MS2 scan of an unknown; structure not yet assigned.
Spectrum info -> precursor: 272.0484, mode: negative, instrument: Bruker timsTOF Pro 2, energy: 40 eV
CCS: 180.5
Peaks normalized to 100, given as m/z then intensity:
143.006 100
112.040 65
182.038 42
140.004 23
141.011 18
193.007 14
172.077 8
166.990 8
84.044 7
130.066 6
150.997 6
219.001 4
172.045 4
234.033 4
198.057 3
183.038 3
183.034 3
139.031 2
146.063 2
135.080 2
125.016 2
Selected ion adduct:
[M-H]-
What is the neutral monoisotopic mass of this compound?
273.0568
Precursor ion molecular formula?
C12H12ClFNO3-
Annotate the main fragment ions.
182.038 C9H9ClNO-; 172.077 C11H10NO-; 143.006 C7H5ClF-; 112.040 C5H6NO2-; 84.044 C4H6NO-
Determine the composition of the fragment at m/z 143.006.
C7H5ClF-
Neutral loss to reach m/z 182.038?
C3H3FO2
State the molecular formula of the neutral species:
C12H13ClFNO3
Note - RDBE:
6
Moieties:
carboxylic acid, amide, benzene ring, aryl fluoride, aryl chloride
Molecular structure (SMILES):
CC(=O)N(Cc1c(F)cccc1Cl)C(C)C(=O)O
